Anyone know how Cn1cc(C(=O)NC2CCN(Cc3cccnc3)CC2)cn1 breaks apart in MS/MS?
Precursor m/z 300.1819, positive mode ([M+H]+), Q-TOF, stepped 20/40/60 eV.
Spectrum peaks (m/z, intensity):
65.039 3
80.050 2
82.029 2
82.065 57
92.050 31
94.065 40
109.040 100
175.124 17
207.124 8
300.182 52
CCS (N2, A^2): 173.2
